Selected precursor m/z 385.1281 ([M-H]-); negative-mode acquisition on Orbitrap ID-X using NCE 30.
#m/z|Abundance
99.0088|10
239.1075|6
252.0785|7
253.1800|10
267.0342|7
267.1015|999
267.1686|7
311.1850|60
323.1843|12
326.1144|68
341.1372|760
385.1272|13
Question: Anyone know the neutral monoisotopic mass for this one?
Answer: 386.1366
Question: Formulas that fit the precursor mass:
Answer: C14H25ClF2N4O2S (-0.3 ppm), C19H28Cl2N2S (+0.9 ppm), C13H23F5O7 (-2.6 ppm), C21H22O7 (-3.0 ppm); 65 CHNOPSFCl formulas within 5 ppm
Question: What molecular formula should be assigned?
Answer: C21H22O7
Question: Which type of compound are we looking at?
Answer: Steroids and steroid derivatives / Oxasteroids and derivatives
Question: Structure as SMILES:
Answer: COCC1OC(=O)c2coc3c2C1(C)C1=C(C3=O)C2CCC(=O)C2(C)CC1O
